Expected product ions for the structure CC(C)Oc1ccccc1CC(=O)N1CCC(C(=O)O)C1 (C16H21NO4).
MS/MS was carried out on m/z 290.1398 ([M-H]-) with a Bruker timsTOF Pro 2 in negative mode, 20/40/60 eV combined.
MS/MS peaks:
# + <5%
149.098
# ++ 5-30%
290.140,107.050,106.042
# +++ >30%
114.056
CCS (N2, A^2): 182.7
